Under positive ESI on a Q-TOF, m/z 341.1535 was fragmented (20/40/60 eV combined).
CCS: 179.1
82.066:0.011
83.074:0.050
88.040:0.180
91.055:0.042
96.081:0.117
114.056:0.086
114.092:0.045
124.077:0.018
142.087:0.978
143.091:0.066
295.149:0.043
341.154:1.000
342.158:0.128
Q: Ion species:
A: [M+H]+
Q: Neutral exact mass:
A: 340.1457
Q: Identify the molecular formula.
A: C16H24N2O4S
Q: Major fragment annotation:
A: 142.087 C7H12NO2+; 114.056 C5H8NO2+; 96.081 C6H10N+; 88.040 C3H6NO2+; 83.074 C5H9N+
Q: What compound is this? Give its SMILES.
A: CCCc1ccccc1S(=O)(=O)NC1CCN(CC(=O)O)CC1
